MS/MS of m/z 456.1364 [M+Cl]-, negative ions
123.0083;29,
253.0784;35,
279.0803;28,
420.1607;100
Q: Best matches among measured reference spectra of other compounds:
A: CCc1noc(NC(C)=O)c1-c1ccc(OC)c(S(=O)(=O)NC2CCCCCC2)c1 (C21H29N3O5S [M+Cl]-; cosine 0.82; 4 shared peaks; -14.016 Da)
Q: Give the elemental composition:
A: C20H27N3O5S
Q: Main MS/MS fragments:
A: 420.1607 C20H26N3O5S-, 279.0803 C13H15N2O3S-
Q: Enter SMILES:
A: CCc1noc(NC(C)=O)c1-c1ccc(OC)c(S(=O)(=O)N2CCC(C)CC2)c1
Q: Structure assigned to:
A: N-(3-ETHYL-4-{4-METHOXY-3-[(4-METHYLPIPERIDIN-1-YL)SULFONYL]PHENYL}-1,2-OXAZOL-5-YL)ACETAMIDE
Q: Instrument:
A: Orbitrap ID-X
Q: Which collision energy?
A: NCE 15/20/60 merged
